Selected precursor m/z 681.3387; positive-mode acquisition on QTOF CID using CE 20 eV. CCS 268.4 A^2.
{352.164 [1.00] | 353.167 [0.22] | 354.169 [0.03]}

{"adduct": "[2M+Na]+", "neutral_mass": "329.1739", "formula": "C18H23N3O3"}
